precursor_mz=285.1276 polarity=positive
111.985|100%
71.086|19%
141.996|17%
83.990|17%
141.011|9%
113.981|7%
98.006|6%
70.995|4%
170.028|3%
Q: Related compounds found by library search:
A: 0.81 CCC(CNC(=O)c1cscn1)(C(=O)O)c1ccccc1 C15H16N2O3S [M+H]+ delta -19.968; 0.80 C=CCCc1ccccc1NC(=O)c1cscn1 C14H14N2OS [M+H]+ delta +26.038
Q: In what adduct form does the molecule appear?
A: [M+H]+
Q: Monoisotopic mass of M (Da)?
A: 284.1195
Q: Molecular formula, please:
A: C13H20N2O3S
Q: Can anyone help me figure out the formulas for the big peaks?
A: 141.996 C5H4NO2S+, 141.011 C5H5N2OS+, 111.985 C4H2NOS+, 83.990 C3H2NS+, 71.086 C5H11+
Q: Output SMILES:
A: CCOC(=O)c1csc(CNC(=O)C(C)(C)CC)n1
Q: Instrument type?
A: Bruker timsTOF Pro 2
Q: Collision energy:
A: 60 eV
Q: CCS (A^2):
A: 166.9
